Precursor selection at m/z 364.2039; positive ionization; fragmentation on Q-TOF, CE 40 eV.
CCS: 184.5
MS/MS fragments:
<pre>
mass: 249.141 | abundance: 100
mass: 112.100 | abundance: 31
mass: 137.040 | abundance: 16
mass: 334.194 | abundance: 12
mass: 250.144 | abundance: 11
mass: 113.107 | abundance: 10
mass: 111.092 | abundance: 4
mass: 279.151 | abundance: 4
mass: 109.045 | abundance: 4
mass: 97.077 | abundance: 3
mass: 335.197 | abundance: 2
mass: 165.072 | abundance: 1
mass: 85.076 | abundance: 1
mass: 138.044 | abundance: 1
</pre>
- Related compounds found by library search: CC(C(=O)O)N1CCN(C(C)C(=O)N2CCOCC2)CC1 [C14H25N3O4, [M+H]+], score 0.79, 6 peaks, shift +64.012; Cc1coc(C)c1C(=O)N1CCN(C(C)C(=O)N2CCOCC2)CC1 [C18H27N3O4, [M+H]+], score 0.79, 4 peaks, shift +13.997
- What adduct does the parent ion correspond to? [M+H]+
- What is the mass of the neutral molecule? 363.1958
- Which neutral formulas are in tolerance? C12H26FN9OS (+0.3 ppm), C16H27F2N3O4 (-0.9 ppm), C19H26FN3O3 (+2.2 ppm), C15H25N9S (+3.5 ppm), C16H30ClF4NO (+3.9 ppm); 42 CHNOPSFCl formulas within 10 ppm
- MolecularFormula: C19H26FN3O3
- Formula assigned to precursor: C19H27FN3O3+
- Which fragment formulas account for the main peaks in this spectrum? 334.194 C18H25FN3O2+; 249.141 C14H18FN2O+; 137.040 C8H6FO+; 113.107 C6H13N2+; 112.100 C6H12N2+
- In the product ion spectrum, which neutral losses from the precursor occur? CH2O (formaldehyde) to 334.194
- Characteristic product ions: 109.045 = fluorobenzyl
- Notes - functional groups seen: amide, tertiary amine, benzene ring, piperazine, aryl fluoride
- SMILES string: CC(C(=O)NC1CC1)N1CCN(Cc2cc(F)cc3c2OCOC3)CC1
